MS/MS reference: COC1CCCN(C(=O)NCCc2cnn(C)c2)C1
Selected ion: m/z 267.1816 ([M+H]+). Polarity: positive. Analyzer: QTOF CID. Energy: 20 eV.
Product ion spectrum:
m/z 82.0659=3;84.0813=54;109.0763=5;110.0606=3;116.1073=87;142.0866=100;235.1561=3;267.1821=19
